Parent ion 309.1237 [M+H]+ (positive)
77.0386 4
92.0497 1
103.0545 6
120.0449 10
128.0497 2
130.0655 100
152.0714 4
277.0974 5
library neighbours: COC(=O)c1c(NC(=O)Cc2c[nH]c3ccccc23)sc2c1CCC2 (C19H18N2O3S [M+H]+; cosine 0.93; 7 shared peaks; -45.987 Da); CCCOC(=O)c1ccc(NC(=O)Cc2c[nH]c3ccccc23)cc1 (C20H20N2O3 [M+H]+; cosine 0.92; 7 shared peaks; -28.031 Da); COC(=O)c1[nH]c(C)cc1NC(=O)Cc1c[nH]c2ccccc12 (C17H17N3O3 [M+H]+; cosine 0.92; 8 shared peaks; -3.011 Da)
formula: C18H16N2O3
fragments: 277.0974 C17H13N2O2+, 152.0714 C8H10NO2+, 130.0655 C9H8N+, 120.0449 C7H6NO+, 77.0386 C6H5+
diagnostic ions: 130.0655 = indolylmethyl (quinolinium), 77.0386 = phenyl
class: Benzene and substituted derivatives
groups: ester, amide, methoxy, benzene ring, indole
smiles: c1ccc2c(CC(=O)Nc3ccccc3C(=O)OC)c[nH]c2c1
instrument: Bruker timsTOF Pro 2
collision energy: 20/40/60 eV combined
ccs: 172.6
